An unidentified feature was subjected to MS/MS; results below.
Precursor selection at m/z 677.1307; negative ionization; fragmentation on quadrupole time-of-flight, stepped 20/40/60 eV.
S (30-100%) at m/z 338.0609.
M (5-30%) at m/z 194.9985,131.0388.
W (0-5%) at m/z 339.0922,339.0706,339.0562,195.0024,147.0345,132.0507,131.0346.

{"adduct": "[2M-H]-", "formula": "C17H13N3O3S", "rdbe": "13", "groups": "lactam; aniline nitrogen; sulfonamide; benzene ring; pyridine", "smiles": "O=C1Cc2cc(S(=O)(=O)Nc3cccc4cccnc34)ccc2N1", "name": "2-oxo-N-(quinolin-8-yl)-2,3-dihydro-1H-indole-5-sulfonamide"}
